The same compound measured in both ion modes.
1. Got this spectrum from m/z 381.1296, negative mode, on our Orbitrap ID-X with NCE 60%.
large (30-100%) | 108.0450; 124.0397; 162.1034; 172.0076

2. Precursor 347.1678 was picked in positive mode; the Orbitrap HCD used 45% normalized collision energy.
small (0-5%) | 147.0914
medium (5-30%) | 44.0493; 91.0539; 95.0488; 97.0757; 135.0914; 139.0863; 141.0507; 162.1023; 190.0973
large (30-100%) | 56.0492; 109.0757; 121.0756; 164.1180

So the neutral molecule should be 346.1602 from 381.1296 as [M+Cl]-; 346.1605 from 347.1678 as [M+H]+.
Question: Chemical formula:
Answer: C18H20F2N4O
Question: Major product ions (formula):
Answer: from the [M+H]+ precursor, 164.1180 C9H14N3+, 135.0914 C8H11N2+, 121.0756 C7H9N2+, 109.0757 C6H9N2+, 56.0492 C3H6N+
Question: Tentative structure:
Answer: O=C(NC(c1ccccc1)C(F)F)N1CCn2nc(C3CC3)cc2C1
